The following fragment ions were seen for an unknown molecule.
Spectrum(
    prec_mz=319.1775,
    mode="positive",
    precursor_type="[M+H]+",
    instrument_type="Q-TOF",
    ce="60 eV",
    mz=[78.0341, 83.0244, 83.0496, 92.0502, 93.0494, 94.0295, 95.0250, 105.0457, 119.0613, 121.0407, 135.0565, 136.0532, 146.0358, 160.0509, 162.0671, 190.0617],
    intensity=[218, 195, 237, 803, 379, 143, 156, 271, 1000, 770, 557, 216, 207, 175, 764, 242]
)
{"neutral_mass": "318.1692", "precursor_ion": "C16H23N4O3+", "fragments": "162.0671 C8H8N3O+; 135.0565 C7H7N2O+; 121.0407 C6H5N2O+; 119.0613 C7H7N2+; 92.0502 C6H6N+", "formula": "C16H22N4O3", "rdbe": "8", "groups": "urea; furan; pyrazole", "smiles": "CCN(CC1CCCO1)C(=O)Nc1cc(-c2ccco2)nn1C"}
